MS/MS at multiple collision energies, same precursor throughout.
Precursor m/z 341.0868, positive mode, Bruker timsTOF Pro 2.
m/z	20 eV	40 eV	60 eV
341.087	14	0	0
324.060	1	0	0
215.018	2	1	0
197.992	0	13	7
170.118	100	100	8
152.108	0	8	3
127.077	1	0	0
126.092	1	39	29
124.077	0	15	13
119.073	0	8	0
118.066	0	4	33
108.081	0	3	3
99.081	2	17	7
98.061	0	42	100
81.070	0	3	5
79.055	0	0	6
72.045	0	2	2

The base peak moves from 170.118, C9H16NO2+, at the lowest energy to 98.061, C5H8NO+, at the highest.
Adduct: [M+H]+
Fragments: 197.992 C8H9BrN+; 170.118 C9H16NO2+; 126.092 C7H12NO+; 124.077 C7H10NO+; 118.066 C8H8N+; 99.081 C6H11O+; 98.061 C5H8NO+
Formula: C15H21BrN2O2
Smiles: CC1OCCCC1C(=O)NCCNc1cccc(Br)c1
Name: N-{2-[(3-bromophenyl)amino]ethyl}-2-methyloxane-3-carboxamide
